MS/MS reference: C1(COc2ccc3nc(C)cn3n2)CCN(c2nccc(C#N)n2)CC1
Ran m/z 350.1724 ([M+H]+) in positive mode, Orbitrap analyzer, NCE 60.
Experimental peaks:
strong (>30%): 133.051 150.066 201.113
medium (5-30%): 69.070 147.066 159.066 173.082
weak (<5%): 81.070 121.051
